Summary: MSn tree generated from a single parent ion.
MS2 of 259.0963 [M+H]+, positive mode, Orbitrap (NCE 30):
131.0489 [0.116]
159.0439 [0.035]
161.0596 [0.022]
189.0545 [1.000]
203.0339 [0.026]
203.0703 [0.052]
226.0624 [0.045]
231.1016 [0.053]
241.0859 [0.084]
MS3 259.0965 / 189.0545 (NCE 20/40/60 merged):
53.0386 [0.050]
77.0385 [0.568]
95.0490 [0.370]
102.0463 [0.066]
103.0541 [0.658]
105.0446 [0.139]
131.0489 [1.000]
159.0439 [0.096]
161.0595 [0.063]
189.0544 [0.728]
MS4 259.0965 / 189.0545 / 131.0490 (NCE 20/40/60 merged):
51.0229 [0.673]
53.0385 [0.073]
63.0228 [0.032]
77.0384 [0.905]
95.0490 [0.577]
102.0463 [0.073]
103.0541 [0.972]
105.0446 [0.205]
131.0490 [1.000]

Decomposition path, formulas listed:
C15H15O4+, minus C4H6O gives C11H9O3+, minus C2H2O2 gives C9H7O+
1. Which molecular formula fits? C15H14O4
2. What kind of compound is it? Coumarins and derivatives
3. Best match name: Murrayone
4. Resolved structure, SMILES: C=C(C)C(=O)Cc1c(OC)ccc2ccc(=O)oc12
